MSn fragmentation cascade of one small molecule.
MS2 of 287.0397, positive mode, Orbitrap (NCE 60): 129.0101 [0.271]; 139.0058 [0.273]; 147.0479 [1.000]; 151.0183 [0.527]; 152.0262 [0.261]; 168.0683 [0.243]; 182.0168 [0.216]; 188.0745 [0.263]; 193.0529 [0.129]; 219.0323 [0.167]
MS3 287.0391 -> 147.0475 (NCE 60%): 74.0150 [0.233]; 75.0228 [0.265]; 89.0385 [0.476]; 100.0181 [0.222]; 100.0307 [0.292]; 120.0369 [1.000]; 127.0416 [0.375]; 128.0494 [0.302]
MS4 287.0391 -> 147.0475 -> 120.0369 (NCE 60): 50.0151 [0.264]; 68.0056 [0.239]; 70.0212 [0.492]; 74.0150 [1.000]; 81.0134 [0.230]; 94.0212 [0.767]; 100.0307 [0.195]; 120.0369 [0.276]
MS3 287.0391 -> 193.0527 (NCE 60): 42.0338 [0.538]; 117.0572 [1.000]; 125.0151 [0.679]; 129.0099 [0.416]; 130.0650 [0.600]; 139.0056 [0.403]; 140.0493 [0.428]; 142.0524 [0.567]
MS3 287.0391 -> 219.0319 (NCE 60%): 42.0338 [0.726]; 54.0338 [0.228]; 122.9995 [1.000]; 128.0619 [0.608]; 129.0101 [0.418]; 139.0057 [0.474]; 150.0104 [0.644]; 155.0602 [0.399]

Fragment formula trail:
C12H10ClF2N2O2+ -(C2F2O2)-> C10H10ClN2+
C12H10ClF2N2O2+ -(CH2F2O)-> C11H8ClN2O+
Adduct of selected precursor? [M+H]+. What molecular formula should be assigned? C12H9ClF2N2O2. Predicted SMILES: Cc1nn(-c2ccccc2Cl)c(C(F)F)c1C(=O)O. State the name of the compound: 1-(2-chlorophenyl)-5-(difluoromethyl)-3-methyl-1H-pyrazole-4-carboxylic acid.
